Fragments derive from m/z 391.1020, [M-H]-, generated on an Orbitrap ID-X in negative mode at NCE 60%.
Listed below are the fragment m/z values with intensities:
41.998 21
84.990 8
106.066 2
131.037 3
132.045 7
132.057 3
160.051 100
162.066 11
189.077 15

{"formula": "C18H15F3N4O3", "groups": "amide, benzene ring, pyrazole, pyrimidine, trifluoromethyl", "smiles": "O=C(Cc1ccc(OC(F)(F)F)cc1)N1CCc2nc3cc[nH]n3c(=O)c2C1"}
